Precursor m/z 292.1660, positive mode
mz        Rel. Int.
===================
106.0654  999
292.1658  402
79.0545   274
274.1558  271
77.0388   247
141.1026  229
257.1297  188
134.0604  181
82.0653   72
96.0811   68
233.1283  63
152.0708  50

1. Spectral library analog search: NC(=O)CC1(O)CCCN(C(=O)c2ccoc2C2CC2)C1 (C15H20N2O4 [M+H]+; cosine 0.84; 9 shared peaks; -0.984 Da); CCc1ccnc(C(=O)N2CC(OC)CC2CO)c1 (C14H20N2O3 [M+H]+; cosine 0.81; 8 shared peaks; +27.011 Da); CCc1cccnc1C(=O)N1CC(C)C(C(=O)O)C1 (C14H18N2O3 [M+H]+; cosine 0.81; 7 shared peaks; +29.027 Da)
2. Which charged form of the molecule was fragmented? [M+H]+
3. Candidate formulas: C15H21N3O3 (+1.5 ppm), C13H26NO4P (-4.2 ppm), C13H18FN7 (-7.0 ppm); 14 CHNOPSFCl formulas within 10 ppm
4. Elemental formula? C15H21N3O3
5. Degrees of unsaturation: 7
6. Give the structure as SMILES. Cc1ccc(C(=O)N2CCCC(O)(CC(N)=O)C2)nc1C
7. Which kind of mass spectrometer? Bruker timsTOF Pro 2
8. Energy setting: stepped 20/40/60 eV
9. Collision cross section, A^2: 164.0
